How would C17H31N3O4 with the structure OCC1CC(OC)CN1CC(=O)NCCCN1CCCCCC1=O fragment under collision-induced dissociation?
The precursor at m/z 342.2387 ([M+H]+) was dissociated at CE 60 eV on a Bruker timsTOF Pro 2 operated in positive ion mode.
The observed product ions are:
144.1024 <100.0> = C7H14NO2+,
86.0606 <30.6> = C4H8NO+,
112.0764 <19.1> = C6H10NO+,
98.0968 <12.8> = C6H12N+,
126.0920 <8.7> = C7H12NO+,
84.0815 <8.7> = C5H10N+,
83.0497 <7.8> = C5H7O+,
82.0655 <6.2> = C5H8N+,
154.1230 <5.2> = C9H16NO+,
94.0652 <4.8> = C6H8N+,
114.0920 <2.9> = C6H12NO+
Ion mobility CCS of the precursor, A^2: 179.9
